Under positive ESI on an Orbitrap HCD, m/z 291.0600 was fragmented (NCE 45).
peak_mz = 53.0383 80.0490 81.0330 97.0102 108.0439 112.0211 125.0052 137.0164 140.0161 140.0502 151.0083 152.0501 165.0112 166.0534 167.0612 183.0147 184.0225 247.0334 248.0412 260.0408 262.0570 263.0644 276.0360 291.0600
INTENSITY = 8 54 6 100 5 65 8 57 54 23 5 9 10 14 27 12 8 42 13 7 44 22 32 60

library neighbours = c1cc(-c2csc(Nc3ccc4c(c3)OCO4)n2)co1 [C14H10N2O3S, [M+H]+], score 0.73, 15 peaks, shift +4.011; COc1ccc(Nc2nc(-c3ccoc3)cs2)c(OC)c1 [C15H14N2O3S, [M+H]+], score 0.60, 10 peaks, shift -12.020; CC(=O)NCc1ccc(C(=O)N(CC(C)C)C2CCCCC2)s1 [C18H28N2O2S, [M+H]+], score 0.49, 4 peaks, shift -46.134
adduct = [M+H]+
formula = C14H11FN2O2S
precursor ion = C14H12FN2O2S+
fragments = 276.0360 C13H9FN2O2S+; 262.0570 C13H11FN2OS+; 247.0334 C12H8FN2OS+; 140.0502 C7H7FNO+; 137.0164 C6H5N2S+
smiles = COc1ccc(Nc2nc(-c3ccoc3)cs2)cc1F
